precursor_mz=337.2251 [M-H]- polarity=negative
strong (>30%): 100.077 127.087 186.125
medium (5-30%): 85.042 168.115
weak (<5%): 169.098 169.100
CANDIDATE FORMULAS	C17H30N4O3 (+1.7 ppm), C15H35N2O4P (-3.2 ppm), C16H34O7 (+5.7 ppm); 18 CHNOPSFCl formulas within 10 ppm
FORMULA	C17H30N4O3
FRAGMENTS	186.125 C8H16N3O2-; 168.115 C8H14N3O-; 127.087 C6H11N2O-; 100.077 C5H10NO-; 85.042 C3H5N2O-
SMILES	CC(C)NC(=O)CN(C)CC(=O)NC(=O)NCCC1=CCCCC1
INSTRUMENT	Bruker timsTOF Pro 2
COLLISION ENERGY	40 eV
CCS	187.3
